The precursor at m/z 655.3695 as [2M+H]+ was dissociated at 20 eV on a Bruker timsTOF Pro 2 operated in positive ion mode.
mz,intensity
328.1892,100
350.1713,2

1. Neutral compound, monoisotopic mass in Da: 327.1808
2. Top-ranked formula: C16H21N7O
3. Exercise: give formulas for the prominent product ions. 328.1892 C16H22N7O+
